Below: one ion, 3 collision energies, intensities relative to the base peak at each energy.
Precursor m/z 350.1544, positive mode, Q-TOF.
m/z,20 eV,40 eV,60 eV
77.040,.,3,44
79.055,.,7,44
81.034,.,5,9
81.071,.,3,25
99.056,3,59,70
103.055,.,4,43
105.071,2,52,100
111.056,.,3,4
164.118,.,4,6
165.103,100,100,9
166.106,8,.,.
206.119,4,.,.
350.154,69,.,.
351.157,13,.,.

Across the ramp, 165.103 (C9H13N2O+) is the base peak at the low end and 105.071 (C8H9+) at the high end.
ADDUCT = [M+H]+
FRAGMENTS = 165.103 C9H13N2O+; 105.071 C8H9+; 103.055 C8H7+; 99.056 C4H7N2O+; 81.071 C6H9+; 79.055 C6H7+; 77.040 C6H5+
FORMULA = C17H23N3O3S
SMILES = O=S(=O)(NC1CCC(Cc2nnc(C)o2)C1)c1cc(C)ccc1C
NAME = 2,5-dimethyl-N-[(1S,3R)-3-[(5-methyl-1,3,4-oxadiazol-2-yl)methyl]cyclopentyl]benzene-1-sulfonamide
